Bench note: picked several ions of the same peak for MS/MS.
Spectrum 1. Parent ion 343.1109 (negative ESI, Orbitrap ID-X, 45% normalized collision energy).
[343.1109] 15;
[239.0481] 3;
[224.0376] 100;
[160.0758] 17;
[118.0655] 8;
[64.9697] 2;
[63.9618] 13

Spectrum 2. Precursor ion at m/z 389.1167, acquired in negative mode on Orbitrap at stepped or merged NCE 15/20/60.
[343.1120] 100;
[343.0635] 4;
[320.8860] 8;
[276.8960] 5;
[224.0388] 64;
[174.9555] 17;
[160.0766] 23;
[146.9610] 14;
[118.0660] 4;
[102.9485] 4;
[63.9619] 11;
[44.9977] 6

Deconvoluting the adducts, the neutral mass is 344.1182 from 343.1109 as [M-H]-, 344.1185 from 389.1167 as [M+HCOO]-.
Q: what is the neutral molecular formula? C18H20N2O3S
Annotate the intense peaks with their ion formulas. from the [M-H]- precursor, 224.0376 C10H10NO3S-; 160.0758 C10H10NO-; 118.0655 C8H8N-; 63.9618 O2S-
Canonical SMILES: CC(=O)N1CCc2cc(S(=O)(=O)NC(C)c3ccccc3)ccc21
